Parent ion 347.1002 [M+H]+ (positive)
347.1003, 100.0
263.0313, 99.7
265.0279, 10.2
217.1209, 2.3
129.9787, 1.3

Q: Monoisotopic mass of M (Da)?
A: 346.0922
Q: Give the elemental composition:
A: C16H18N4OS2
Q: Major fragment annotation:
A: 263.0313 C12H11N2OS2+
Q: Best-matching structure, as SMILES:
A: n1c(C)csc1Sc1ccc(NC(=O)N(C)CCC#N)c(C)c1
Q: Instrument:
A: Bruker timsTOF Pro 2
Q: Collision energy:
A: 20 eV
Q: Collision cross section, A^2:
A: 178.5
